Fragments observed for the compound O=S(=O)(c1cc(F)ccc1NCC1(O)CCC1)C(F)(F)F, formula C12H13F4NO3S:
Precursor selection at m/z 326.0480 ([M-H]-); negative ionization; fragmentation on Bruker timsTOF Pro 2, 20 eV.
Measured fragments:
[(132.958 50) [CF3O2S-]; (152.032 12); (187.011 30) [C7H6FNO2S-]; (213.997 12) [C8H5FNO3S-]; (256.045 11) [C11H11FNO3S-]; (257.053 26) [C11H12FNO3S-]; (298.017 14) [C10H8F4NO3S-]; (326.048 100) [C12H12F4NO3S-]]
CCS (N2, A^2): 158.6
